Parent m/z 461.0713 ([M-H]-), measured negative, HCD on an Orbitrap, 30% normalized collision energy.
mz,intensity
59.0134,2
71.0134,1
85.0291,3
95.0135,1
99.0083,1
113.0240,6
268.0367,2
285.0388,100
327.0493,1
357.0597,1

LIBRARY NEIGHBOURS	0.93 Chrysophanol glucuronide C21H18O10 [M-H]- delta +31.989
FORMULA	C21H18O12
PRECURSOR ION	C21H17O12-
FRAGMENTS	113.0240 C5H5O3-
NP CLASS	Shikimates and Phenylpropanoids; Flavonoids; Flavones
NAME	Luteolin-7-glucuronide
SMILES	O=C(O)C1OC(Oc2cc(O)c3c(=O)cc(-c4ccc(O)c(O)c4)oc3c2)C(O)C(O)C1O
